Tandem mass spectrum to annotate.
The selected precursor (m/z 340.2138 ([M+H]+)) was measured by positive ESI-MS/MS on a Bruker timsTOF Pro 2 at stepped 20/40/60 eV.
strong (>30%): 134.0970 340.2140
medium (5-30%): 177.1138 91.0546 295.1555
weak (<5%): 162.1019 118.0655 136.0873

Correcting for [M+H]+, the parent compound comes out at 340.2138 - 1.0073 = 339.2065 Da.
10 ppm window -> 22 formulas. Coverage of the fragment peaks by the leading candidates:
C16H26FN5O2 -1.6 ppm, 93%
C19H25N5O +1.8 ppm, 97%
C19H33NS2 +3.2 ppm, 90%
C18H29NO5 +5.8 ppm, 90%
C16H29N5OS -8.1 ppm, 93%
Fragments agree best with C19H25N5O, which has 10 rings plus double bonds and a +1.8 ppm error.
Sub-formulas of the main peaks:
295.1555 C17H19N4O+, loss of dimethylamine or ethylamine (C2H7N)
177.1138 C9H13N4+, loss of C10H13NO
162.1019 C9H12N3+, loss of C10H14N2O
134.0970 C9H12N+, loss of C10H14N4O
118.0655 C8H8N+, loss of C11H18N4O
91.0546 C7H7+, loss of C12H19N5O; benzyl/tropylium
Putative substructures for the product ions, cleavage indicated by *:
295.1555 *C(C(=O)N1CCCN(c2cccnn2)CC1)c1ccccc1
177.1138 *N1CCCN(c2cccnn2)CC1
162.1019 *CCCN(CC*)c1cccnn1
134.0970 *C(c1ccccc1)N(C)C
These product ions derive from C1CCN(c2cccnn2)CCN1C(=O)C(c1ccccc1)N(C)C, molecular formula C19H25N5O.
